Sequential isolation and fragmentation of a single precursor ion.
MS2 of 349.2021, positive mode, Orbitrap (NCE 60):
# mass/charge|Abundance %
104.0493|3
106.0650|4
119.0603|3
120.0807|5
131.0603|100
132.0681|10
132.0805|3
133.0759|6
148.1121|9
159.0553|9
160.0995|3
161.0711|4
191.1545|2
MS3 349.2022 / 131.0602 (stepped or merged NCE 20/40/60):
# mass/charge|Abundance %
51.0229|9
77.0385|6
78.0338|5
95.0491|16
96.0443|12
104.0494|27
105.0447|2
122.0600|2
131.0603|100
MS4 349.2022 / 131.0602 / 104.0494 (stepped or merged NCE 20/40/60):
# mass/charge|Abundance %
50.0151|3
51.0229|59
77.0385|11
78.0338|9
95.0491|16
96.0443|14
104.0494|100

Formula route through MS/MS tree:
C21H25N4O+, minus C13H18N2O gives C8H7N2+, minus CHN gives C7H6N+
How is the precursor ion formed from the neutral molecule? [M+H]+. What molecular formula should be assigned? C21H24N4O. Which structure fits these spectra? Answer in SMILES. CCC1CN(c2ccccc2)CCN1C(=O)Cc1c[nH]c2ncccc12.
